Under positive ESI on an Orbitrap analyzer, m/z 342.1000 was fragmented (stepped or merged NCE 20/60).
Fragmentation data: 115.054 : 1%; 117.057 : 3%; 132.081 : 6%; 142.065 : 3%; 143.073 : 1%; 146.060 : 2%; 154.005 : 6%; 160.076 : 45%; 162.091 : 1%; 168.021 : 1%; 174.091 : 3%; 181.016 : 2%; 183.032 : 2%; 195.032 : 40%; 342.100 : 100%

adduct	[M+H]+
neutral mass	341.0931
formula	C18H16ClN3O2
smiles	O=c1cccc2n1CC1CC2CN(c2nc3ccc(Cl)cc3o2)C1
